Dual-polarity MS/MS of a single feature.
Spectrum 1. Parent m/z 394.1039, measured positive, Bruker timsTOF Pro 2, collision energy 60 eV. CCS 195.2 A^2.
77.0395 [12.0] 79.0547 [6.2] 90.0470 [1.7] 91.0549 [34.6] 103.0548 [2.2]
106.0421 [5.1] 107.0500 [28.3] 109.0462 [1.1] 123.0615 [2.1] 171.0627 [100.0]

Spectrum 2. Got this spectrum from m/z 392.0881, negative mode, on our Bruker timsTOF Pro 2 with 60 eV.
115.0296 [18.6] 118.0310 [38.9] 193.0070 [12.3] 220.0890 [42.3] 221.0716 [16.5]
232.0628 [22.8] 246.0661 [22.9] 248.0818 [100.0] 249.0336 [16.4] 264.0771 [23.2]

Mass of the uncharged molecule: 393.0966 from 394.1039 as [M+H]+, 393.0954 from 392.0881 as [M-H]-.
formula: C18H17F2N3O3S
fragments: from the [M+H]+ precursor, 171.0627 C9H9F2O+, 79.0547 C6H7+
smiles: CS(=O)(=O)c1ccc2ncnc(NCc3cccc(OCC(F)F)c3)c2c1
